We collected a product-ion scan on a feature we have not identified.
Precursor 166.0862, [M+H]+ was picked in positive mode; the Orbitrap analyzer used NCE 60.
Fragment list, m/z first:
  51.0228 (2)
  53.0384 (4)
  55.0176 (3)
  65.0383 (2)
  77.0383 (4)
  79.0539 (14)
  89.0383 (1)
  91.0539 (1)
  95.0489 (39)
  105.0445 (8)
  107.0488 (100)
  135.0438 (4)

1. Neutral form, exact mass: 165.0790
2. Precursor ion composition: C9H12NO2+
3. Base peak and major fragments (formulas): 135.0438 C8H7O2+, 107.0488 C7H7O+, 95.0489 C6H7O+, 79.0539 C6H7+, 77.0383 C6H5+
4. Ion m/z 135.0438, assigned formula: C8H7O2+
5. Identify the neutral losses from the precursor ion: CH5N (methylamine) to 135.0438
6. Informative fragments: 77.0383 = phenyl
7. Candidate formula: C9H11NO2
8. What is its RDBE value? 5
9. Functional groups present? carboxylic acid, secondary amine, benzene ring
10. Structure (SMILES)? CNCc1ccc(C(=O)O)cc1
